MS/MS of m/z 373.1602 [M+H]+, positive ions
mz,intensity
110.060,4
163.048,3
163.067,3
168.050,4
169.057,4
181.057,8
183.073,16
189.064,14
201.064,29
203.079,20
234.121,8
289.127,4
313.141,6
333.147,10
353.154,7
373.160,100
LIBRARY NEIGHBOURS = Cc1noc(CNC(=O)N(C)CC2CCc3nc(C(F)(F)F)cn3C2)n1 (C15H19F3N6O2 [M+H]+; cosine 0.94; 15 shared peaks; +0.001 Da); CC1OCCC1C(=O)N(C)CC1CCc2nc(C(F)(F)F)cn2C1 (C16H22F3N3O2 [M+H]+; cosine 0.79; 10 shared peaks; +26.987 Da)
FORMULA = C15H19F3N6O2
FRAGMENTS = 353.154 C15H19F2N6O2+, 333.147 C15H18FN6O2+, 234.121 C10H15F3N3+, 203.079 C9H10F3N2+, 201.064 C9H8F3N2+, 189.064 C8H8F3N2+, 183.073 C9H9F2N2+, 181.057 C9H7F2N2+
RDBE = 8
GROUPS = urea; imidazole; trifluoromethyl
SMILES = Cc1nc(CNC(=O)N(C)CC2CCc3nc(C(F)(F)F)cn3C2)no1
INSTRUMENT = Bruker timsTOF Pro 2
COLLISION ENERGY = 20/40/60 eV combined
CCS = 173.4
